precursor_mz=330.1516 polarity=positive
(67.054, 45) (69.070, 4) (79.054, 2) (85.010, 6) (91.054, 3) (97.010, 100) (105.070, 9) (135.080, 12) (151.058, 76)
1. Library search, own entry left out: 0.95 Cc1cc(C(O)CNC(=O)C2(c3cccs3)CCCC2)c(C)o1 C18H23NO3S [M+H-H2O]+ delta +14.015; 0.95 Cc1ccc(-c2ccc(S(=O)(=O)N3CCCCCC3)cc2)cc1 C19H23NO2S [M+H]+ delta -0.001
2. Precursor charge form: [M+H]+
3. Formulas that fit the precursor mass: C11H27N3O4S2 (+0.1 ppm), C19H23NO2S (-1.9 ppm), C12H20FN7OS (+2.8 ppm); 22 CHNOPSFCl formulas within 5 ppm
4. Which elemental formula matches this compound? C19H23NO2S
5. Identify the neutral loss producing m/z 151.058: C10H13NO2
6. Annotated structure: COc1cccc(CCNC(=O)C2(c3cccs3)CCCC2)c1
7. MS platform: Orbitrap ID-X
8. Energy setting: NCE 60
